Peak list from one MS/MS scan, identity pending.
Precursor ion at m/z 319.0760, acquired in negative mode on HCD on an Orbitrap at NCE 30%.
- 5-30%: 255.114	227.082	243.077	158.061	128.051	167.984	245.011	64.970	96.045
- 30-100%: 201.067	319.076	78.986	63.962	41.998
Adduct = [M-H]-
Formula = C15H16N2O4S
Smiles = COc1ccc2nccc(C(=O)NC3CCS(=O)(=O)C3)c2c1
